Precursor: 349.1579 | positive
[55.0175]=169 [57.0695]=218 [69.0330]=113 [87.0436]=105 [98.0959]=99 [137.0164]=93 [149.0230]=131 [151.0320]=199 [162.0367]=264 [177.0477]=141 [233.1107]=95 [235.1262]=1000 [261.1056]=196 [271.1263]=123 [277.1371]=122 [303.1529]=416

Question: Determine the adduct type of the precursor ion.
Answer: [M+H]+
Question: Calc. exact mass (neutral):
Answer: 348.1508
Question: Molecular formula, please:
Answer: C18H24N2O3S
Question: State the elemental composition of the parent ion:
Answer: C18H25N2O3S+
Question: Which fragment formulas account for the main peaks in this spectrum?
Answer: 303.1529 C17H23N2OS+, 261.1056 C14H17N2OS+, 235.1262 C13H19N2S+, 177.0477 C9H9N2S+, 162.0367 C9H8NS+, 151.0320 C7H7N2S+, 57.0695 C4H9+, 55.0175 C3H3O+
Question: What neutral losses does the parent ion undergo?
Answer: CH2O2 (formic acid (or H2O + CO)) to 303.1529
Question: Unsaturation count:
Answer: 8
Question: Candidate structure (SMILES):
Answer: C(CCC(=O)Nc1sc2c(c1C#N)CCC(C(C)(C)C)C2)C(=O)O
Question: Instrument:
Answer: Orbitrap ID-X
Question: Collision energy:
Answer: NCE 60
